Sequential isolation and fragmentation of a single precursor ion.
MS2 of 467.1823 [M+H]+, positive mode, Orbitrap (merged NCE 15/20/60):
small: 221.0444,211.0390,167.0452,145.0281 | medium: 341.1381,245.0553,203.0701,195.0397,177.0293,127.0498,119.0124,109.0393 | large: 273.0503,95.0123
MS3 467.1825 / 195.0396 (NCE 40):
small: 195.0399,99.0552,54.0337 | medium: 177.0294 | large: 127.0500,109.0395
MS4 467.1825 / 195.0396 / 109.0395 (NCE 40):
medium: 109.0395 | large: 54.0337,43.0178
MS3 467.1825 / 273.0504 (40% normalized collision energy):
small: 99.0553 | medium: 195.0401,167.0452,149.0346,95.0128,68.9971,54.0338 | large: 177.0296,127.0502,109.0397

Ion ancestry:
C25H27N2O7+, minus C17H20O3 gives C8H7N2O4+, minus C3H2O3 gives C5H5N2O+
C25H27N2O7+, minus C12H18O2 gives C13H9N2O5+
FORMULA: C25H26N2O7
SMILES: COc1cc(C2C(C(=O)c3ccco3)=C(O)C(=O)N2c2cc(C)on2)ccc1OCCC(C)C
